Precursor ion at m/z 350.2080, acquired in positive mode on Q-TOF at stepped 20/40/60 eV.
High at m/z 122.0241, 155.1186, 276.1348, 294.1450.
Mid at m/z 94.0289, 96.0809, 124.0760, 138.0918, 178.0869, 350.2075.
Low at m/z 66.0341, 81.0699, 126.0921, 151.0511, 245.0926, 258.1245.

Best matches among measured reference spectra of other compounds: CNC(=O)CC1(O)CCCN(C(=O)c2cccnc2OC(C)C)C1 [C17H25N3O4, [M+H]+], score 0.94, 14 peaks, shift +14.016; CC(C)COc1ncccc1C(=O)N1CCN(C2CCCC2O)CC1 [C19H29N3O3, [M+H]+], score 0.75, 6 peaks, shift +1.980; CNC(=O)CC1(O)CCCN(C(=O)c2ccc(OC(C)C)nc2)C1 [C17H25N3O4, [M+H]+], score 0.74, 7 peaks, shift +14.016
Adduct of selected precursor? [M+H]+
So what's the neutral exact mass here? 349.2002
Deduce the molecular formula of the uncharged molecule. C18H27N3O4
Which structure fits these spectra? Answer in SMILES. CNC(=O)CC1(O)CCCN(C(=O)c2cccnc2OCC(C)C)C1
